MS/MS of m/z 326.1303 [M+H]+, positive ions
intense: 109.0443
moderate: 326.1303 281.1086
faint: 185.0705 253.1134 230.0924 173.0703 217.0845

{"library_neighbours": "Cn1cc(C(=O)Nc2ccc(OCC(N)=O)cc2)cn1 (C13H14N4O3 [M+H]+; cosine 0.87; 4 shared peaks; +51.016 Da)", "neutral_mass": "325.1227", "formula": "C18H16FN3O2", "fragments": "230.0924 C12H12N3O2+; 185.0705 C11H9N2O+; 109.0443 C7H6F+", "diagnostic_ions": "109.0443 = fluorobenzyl", "smiles": "Cc1cc2cc(NC(=O)C(=O)NCc3ccc(F)cc3)ccc2[nH]1", "instrument": "Orbitrap ID-X", "collision_energy": "NCE 20"}
